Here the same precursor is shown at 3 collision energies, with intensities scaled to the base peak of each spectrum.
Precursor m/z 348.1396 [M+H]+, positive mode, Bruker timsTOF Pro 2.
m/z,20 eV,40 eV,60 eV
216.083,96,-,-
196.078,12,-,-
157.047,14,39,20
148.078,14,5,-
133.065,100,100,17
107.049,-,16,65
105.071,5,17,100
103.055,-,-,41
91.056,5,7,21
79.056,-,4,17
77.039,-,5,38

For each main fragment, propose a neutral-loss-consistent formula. 216.083 C10H12F2NO2+; 157.047 C8H7F2O+; 133.065 C9H9O+; 107.049 C7H7O+; 77.039 C6H5+. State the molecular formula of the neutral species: C19H19F2NO3. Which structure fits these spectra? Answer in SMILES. O=C(CCc1ccc(OC(F)F)cc1)NC1c2ccccc2CC1O.
